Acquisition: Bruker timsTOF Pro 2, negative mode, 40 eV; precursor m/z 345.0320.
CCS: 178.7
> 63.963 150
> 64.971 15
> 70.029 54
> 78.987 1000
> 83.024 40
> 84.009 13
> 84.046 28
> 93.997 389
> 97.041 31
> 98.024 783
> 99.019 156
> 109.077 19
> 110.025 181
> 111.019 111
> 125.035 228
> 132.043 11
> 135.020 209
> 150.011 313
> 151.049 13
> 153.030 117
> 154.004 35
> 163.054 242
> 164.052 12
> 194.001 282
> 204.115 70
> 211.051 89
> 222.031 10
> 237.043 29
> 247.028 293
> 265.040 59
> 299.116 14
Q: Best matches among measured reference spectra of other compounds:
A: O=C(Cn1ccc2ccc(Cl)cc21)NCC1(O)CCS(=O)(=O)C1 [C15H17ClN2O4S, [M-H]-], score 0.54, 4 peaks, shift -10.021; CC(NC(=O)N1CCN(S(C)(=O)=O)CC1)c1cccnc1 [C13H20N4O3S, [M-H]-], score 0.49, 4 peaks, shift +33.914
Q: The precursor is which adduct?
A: [M-H]-
Q: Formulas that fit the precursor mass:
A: C13H15ClN2O5S (+0.7 ppm), C11H14N4O5S2 (-3.7 ppm), C9H16ClF4O5P (+9.5 ppm); 136 CHNOPSFCl formulas within 10 ppm
Q: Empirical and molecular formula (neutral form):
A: C13H15ClN2O5S
Q: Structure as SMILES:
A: O=C(CNC(=O)c1ccccc1Cl)NC1CS(=O)(=O)CC1O
Q: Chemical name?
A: 2-[(2-chlorophenyl)formamido]-N-[(3S,4S)-4-hydroxy-1,1-dioxo-1lambda6-thiolan-3-yl]acetamide
